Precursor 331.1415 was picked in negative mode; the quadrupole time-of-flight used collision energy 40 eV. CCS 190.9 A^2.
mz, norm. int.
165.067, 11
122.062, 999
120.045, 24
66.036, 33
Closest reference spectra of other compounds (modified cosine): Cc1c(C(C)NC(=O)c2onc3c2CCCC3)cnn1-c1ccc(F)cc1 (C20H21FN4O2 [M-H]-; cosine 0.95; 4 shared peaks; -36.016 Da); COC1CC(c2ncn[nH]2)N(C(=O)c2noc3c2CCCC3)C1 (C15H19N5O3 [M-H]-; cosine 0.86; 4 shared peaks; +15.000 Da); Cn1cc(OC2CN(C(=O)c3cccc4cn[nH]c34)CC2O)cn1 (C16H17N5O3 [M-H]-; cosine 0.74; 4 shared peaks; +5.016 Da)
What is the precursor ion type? [M-H]-
Candidate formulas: C16H20N4O4 (+1.0 ppm), C12H27F2N2O2PS (-3.4 ppm), C8H25ClN8O2S (-6.6 ppm), C16H20F4N2O (-7.2 ppm), C19H22ClFN2 (+9.7 ppm); 50 CHNOPSFCl formulas within 10 ppm
Suggest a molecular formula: C16H20N4O4
Identify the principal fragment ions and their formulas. 122.062 C7H8NO-, 66.036 C4H4N-
Write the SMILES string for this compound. CCCC(C(=O)O)n1ccc(NC(=O)c2noc3c2CCCC3)n1
Compound: 2-[3-(4,5,6,7-tetrahydro-1,2-benzoxazole-3-amido)-1H-pyrazol-1-yl]pentanoic acid
